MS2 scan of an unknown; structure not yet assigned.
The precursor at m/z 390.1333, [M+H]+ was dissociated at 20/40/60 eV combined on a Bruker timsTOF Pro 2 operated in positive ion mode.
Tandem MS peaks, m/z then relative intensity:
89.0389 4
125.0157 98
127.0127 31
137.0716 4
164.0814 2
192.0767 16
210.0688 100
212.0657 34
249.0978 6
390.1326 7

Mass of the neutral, [M+H]+ basis: 390.1333 - 1.0073 = 389.1260 Da
Even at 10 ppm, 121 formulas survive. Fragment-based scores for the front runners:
C13H17F2N7O5 +0.3 ppm, 100%
C15H23N3O7S +0.9 ppm, 100%
C18H20ClN5O3 +1.4 ppm, 100%
Fragment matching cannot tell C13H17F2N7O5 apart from C18H20ClN5O3; the correct formula is C18H20ClN5O3 (+1.4 ppm, RDBE 11).
The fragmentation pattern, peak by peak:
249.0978 C11H13N4O3+, loss of C7H8ClN
210.0688 C11H13ClNO+, loss of C7H8N4O2
192.0767 C9H10N3O2+, loss of C9H11ClN2O
125.0157 C7H6Cl+, loss of C11H15N5O3; chlorobenzyl
89.0389 C7H5+, loss of C11H16ClN5O3
Matched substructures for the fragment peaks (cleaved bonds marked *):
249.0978 *C(=O)CCCn1cnc2c1c(=O)n(C)c(=O)n2C
210.0688 *CCCC(=O)NCc1cccc(Cl)c1
125.0157 *Cc1cccc(Cl)c1
89.0389 *Cc1cccc(*)c1
Our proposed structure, Cn1c(=O)c2c(ncn2CCCC(=O)NCc2cccc(Cl)c2)n(C)c1=O, matches the formula C18H20ClN5O3.
